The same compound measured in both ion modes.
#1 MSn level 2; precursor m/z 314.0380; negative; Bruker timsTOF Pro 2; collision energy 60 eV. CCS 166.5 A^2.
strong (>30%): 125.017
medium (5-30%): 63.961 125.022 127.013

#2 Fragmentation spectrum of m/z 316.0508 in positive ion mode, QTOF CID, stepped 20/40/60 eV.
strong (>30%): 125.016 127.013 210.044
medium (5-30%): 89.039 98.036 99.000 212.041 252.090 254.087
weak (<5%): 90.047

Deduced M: 315.0453 from 314.0380 as [M-H]-, 315.0435 from 316.0508 as [M+H]+.
Identify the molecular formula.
C12H14ClN3O3S
Assign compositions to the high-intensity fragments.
from the [M+H]+ precursor, 98.036 C3H4N3O+; 90.047 C7H6+; 89.039 C7H5+
Canonical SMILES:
CCCn1c(O)nnc1S(=O)(=O)Cc1cccc(Cl)c1
